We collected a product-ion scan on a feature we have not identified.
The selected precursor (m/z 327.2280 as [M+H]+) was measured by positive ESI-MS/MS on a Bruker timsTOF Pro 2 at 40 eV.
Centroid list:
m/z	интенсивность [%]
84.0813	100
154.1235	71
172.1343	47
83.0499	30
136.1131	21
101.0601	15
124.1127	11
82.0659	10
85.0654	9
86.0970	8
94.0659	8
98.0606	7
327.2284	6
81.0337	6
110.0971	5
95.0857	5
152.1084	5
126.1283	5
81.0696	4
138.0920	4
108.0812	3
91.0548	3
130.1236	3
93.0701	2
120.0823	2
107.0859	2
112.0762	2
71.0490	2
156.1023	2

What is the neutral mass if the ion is [M+H]+? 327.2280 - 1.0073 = 326.2207 Da.
Accurate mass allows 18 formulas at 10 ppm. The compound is C17H30N2O4 (+0.5 ppm, 4 rings plus double bonds).
Going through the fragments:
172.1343 C9H18NO2+, loss of C8H13NO2
154.1235 C9H16NO+, loss of C8H15NO3
136.1131 C9H14N+, loss of C8H17NO4
124.1127 C8H14N+, loss of C9H17NO4
101.0601 C5H9O2+, loss of C12H22N2O2
84.0813 C5H10N+, loss of C12H21NO4
83.0499 C5H7O+, loss of C12H24N2O3
Bond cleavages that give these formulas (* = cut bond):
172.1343 *N1CC(C)(C)OC2(CCOC2)C1
101.0601 *CC1(O*)CCOC1
83.0499 *CC1CCOC1
So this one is 7,7-dimethyl-N-[3-(oxolan-3-yl)propyl]-2,6-dioxa-9-azaspiro[4.5]decane-9-carboxamide, C17H30N2O4, with SMILES CC1(C)CN(C(=O)NCCCC2CCOC2)CC2(CCOC2)O1.
